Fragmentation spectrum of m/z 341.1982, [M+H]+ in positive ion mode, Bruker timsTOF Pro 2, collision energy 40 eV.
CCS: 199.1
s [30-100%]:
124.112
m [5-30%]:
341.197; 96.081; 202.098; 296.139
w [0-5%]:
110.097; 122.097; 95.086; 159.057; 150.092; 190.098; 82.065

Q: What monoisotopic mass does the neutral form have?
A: 340.1899
Q: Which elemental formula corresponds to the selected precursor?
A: C19H25N4O2+
Q: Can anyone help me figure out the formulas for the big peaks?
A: 202.098 C11H12N3O+; 124.112 C8H14N+; 96.081 C6H10N+
Q: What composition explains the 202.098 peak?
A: C11H12N3O+
Q: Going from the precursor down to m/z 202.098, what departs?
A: C8H13NO
Q: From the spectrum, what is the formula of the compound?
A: C19H24N4O2
Q: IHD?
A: 10
Q: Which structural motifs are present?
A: amide, tertiary amine, benzene ring, piperidine
Q: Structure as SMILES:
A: CN(C)C(=O)c1cccc(-c2noc(C34CCCN(CCC3)C4)n2)c1
